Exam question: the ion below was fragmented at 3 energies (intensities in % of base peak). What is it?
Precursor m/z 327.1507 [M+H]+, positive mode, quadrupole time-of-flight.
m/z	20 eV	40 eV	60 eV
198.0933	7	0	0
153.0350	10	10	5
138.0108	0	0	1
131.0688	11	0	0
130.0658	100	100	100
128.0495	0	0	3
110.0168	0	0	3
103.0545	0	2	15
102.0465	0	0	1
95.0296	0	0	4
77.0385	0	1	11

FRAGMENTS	77.0385 C6H5+
FORMULA	C19H19FN2O2
SMILES	CCN(Cc1ccc2[nH]ccc2c1)C(=O)c1cc(F)ccc1OC
